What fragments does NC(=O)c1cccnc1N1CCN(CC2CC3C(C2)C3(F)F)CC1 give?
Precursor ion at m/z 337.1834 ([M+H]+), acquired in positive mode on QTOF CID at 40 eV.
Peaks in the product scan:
70.0652 16 C4H8N+
91.0543 5 C7H7+
109.0450 10 C7H6F+
111.0608 10 C7H8F+
119.0606 9 C7H7N2+
131.0655 5 C7H9F2+
135.0557 4 C7H7N2O+
145.0766 9 C9H9N2+
147.0560 100 C8H7N2O+
161.0718 56 C9H9N2O+
164.0827 18 C8H10N3O+
166.1034 13
172.0930 8 C9H12F2N+
174.1085 14 C9H14F2N+
186.1088 25 C10H14F2N+
189.0898 19 C10H11N3O+
190.0973 11 C10H12N3O+
202.0990 5 C11H12N3O+
204.1136 9 C11H14N3O+
320.1560 7 C17H20F2N3O+
CCS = 178.1
